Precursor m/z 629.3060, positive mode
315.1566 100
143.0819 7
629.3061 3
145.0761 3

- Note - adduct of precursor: [2M+H]+
- Give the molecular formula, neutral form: C15H18N6O2
- Contained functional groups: amide; lactam; benzene ring
- Write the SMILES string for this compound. CC(NC(=O)C1CCCC(=O)N1)c1ccc(-c2nn[nH]n2)cc1
- Can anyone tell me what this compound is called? 6-oxo-N-{1-[4-(2H-1,2,3,4-tetrazol-5-yl)phenyl]ethyl}piperidine-2-carboxamide
- Instrument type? Bruker timsTOF Pro 2
- Energy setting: 20 eV
- CCS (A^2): 236.1
